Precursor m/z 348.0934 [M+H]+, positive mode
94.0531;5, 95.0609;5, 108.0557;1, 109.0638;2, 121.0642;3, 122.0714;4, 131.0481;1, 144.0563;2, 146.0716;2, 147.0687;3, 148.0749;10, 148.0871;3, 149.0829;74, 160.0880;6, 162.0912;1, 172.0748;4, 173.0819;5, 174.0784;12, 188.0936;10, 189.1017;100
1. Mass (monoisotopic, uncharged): 347.0852
2. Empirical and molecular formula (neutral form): C15H14FN5O2S
3. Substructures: sulfonamide, benzene ring, pyrazole, aryl fluoride
4. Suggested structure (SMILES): c1cc(S(=O)(=O)Nc2cc(C)nn2-c2ccc(C)nn2)ccc1F
5. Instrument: Bruker timsTOF Pro 2
6. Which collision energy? 40 eV
7. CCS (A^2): 174.3
